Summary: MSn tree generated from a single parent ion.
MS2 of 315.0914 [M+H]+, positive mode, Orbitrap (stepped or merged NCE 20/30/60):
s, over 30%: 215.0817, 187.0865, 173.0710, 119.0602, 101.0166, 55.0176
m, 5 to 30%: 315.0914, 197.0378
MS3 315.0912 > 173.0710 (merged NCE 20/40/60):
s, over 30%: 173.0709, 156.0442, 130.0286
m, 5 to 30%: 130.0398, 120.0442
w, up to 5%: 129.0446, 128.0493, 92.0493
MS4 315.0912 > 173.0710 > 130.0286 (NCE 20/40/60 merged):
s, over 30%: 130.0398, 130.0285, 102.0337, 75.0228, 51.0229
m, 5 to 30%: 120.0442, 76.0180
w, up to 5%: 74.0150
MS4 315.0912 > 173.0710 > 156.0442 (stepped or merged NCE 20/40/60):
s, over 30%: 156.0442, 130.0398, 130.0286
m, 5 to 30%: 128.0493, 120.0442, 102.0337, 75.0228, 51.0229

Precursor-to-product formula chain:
C15H15N4O2S+ -(C5H6N2OS)-> C10H9N2O+ -(C2H5N)-> C8H4NO+
C15H15N4O2S+ -(C5H6N2OS)-> C10H9N2O+ -(H3N)-> C10H6NO+
{"formula": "C15H14N4O2S", "smiles": "O=C(CCCc1nc(-c2ccccc2)no1)Nc1nccs1"}
